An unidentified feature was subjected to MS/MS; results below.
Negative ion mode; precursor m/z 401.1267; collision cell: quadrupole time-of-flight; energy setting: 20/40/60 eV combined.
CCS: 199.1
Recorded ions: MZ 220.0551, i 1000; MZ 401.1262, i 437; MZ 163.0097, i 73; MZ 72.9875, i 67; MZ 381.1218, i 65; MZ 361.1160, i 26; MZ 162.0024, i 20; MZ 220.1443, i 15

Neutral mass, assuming [M-H]-: 401.1267 + 1.0073 = 402.1340 Da.
Mass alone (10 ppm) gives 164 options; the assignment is C17H21F3N4O2S, error +0.6 ppm, RDBE 8.
Fragment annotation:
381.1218 C17H19F2N4O2S-, loss of hydrogen fluoride (FH)
220.0551 C10H10N3OS-, loss of C7H10F3NO
What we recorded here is 1-{5-[(3-methoxyphenyl)methyl]-1,3,4-thiadiazol-2-yl}-3-(1,1,1-trifluoro-3,3-dimethylbutan-2-yl)urea, with formula C17H21F3N4O2S and SMILES COc1cccc(Cc2nnc(NC(=O)NC(C(C)(C)C)C(F)(F)F)s2)c1.
